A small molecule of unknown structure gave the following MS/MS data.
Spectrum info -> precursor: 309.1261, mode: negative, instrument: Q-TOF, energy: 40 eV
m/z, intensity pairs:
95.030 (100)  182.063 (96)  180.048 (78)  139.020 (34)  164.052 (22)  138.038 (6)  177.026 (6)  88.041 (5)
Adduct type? [M-H]-. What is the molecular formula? C15H19FN2O4. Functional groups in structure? carboxylic acid; amide; tertiary amine; benzene ring; morpholine; aryl fluoride. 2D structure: CN(CC(=O)O)CC1CN(C(=O)c2ccc(F)cc2)CCO1.
